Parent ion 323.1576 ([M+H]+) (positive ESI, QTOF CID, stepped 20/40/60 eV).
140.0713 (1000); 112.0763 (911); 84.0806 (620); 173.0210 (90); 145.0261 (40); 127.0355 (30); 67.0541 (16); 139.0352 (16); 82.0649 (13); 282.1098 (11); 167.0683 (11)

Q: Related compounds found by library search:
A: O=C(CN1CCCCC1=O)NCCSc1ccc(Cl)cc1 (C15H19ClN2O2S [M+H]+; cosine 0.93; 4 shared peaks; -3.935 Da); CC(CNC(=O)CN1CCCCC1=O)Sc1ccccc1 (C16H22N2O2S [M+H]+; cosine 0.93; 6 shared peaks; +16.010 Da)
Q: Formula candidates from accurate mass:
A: C17H20F2N2O2 (+3.2 ppm), C11H22F4N2O4 (-3.9 ppm), C10H23N6O4P (-4.7 ppm), C14H27ClN2O2S (+6.7 ppm); 37 CHNOPSFCl formulas within 10 ppm
Q: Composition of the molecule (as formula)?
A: C17H20F2N2O2
Q: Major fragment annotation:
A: 140.0713 C7H10NO2+; 127.0355 C7H5F2+; 112.0763 C6H10NO+; 84.0806 C5H10N+
Q: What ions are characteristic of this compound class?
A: 84.0806 = tetrahydropyridinium (piperidine type)
Q: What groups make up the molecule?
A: amide, lactam, benzene ring, aryl fluoride
Q: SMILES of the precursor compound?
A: O=C1CCCCN1CC(=O)NCC1(c2ccc(F)cc2F)CC1
Q: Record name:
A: N-{[1-(2,4-difluorophenyl)cyclopropyl]methyl}-2-(2-oxopiperidin-1-yl)acetamide
